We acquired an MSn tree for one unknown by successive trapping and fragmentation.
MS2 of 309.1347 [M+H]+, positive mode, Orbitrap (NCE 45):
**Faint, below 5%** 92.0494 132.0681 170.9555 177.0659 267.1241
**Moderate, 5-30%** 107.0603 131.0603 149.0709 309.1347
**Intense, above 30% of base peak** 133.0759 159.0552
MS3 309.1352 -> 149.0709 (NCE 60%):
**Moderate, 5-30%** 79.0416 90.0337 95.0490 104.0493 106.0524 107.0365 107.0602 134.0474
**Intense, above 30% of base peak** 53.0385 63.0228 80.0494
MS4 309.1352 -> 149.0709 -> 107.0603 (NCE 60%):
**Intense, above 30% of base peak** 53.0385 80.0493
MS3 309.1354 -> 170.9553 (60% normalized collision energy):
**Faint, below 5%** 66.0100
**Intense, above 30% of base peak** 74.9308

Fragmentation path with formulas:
C17H17N4O2+ -(C9H8N2O)-> C8H9N2O+ -(C2H2O)-> C6H7N2+
{"formula": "C17H16N4O2", "smiles": "CC(=O)Nc1ccc(NC(=O)c2cccc3ncn(C)c23)cc1"}
